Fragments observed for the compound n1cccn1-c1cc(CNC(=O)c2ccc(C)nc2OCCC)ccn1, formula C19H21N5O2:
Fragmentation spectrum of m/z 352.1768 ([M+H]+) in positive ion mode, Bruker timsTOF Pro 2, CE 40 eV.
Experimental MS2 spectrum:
80.050/2, 108.045/6, 136.040/100, 158.072/11, 175.098/29
178.087/2
Ion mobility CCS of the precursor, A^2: 189.6
